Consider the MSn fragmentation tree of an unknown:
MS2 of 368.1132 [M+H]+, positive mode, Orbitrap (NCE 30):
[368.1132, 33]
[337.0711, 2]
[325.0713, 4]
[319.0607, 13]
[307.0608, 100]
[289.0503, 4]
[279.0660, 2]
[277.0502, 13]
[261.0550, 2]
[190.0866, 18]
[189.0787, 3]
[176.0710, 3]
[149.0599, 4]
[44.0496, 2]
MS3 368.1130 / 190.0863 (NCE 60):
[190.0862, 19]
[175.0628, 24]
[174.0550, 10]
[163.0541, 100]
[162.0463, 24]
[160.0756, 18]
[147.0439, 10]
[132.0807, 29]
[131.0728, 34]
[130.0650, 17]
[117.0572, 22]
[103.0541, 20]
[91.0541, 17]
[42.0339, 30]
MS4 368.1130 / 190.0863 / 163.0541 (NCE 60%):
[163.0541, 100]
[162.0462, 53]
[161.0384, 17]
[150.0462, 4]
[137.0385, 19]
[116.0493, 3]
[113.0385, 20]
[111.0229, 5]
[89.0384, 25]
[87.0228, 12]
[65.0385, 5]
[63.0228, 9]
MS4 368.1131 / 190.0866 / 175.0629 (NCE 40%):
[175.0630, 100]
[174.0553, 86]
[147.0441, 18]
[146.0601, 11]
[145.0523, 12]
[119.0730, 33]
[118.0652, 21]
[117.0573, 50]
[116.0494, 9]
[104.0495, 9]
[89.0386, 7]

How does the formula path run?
C20H18NO6+, minus C9H6O4 gives C11H12NO2+, minus CH3 gives C10H9NO2+
Q: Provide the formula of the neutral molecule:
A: C20H17NO6
Q: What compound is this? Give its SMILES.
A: CN1CCc2cc3c(cc2C1C1OC(=O)c2c1ccc1c2OCO1)OCO3
Q: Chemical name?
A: bicuculline
Q: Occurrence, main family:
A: Papaveraceae
